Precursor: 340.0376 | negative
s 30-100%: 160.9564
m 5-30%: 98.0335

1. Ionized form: [M-H]-
2. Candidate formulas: C13H13Cl2N5O2 (+0.7 ppm), C13H21Cl2NOS2 (+2.1 ppm), C8H15ClF3N3O4S (+7.3 ppm), C9H8ClF4N7O (+9.9 ppm); 106 CHNOPSFCl formulas within 10 ppm
3. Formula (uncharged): C13H13Cl2N5O2
4. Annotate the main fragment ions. 160.9564 C6H3Cl2O-
5. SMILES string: O=C(Cn1cnnn1)NC1CCCOc2c1ccc(Cl)c2Cl
6. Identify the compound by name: N-(8,9-dichloro-2,3,4,5-tetrahydro-1-benzoxepin-5-yl)-2-(1H-1,2,3,4-tetrazol-1-yl)acetamide
7. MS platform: Bruker timsTOF Pro 2
8. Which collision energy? 60 eV
9. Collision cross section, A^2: 194.3
